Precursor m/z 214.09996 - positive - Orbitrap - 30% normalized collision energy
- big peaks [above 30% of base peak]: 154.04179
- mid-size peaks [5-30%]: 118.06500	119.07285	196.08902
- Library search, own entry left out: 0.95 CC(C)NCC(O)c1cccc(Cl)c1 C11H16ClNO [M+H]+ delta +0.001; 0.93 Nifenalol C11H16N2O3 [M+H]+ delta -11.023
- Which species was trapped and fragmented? [M+H]+
- Candidate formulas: C6H13F2N3O3 (+0.9 ppm), C7H17FNO3P (-1.5 ppm), C8H17ClFNO2 (-2.4 ppm), C11H16ClNO (+3.0 ppm), C9H15N3OS (-4.2 ppm); 6 CHNOPSFCl formulas within 5 ppm
- State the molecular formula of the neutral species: C11H16ClNO
- Class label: Benzene and substituted derivatives / Halobenzenes
- Structural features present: alcohol, secondary amine, benzene ring, aryl chloride
- Library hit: Clorprenaline
- SMILES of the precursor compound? CC(C)NCC(O)c1ccccc1Cl
